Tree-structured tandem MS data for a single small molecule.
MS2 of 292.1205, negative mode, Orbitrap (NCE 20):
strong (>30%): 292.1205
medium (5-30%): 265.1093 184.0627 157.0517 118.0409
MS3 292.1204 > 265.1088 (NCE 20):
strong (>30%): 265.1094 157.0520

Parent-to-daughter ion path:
C16H14N5O- -(CHN)-> C15H13N4O-
Question: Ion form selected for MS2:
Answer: [M-H]-
Question: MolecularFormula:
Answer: C16H15N5O
Question: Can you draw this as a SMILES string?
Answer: CC1=C(C(=O)Nc2cnn(-c3ncccc3C#N)c2)CCC1
